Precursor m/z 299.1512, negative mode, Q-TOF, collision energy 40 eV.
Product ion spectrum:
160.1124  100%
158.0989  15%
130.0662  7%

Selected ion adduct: [M-H]-
Which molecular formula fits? C16H20N4O2
Structure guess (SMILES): CC1CCCN(Cc2cn(CC(=O)O)nn2)c2ccccc21
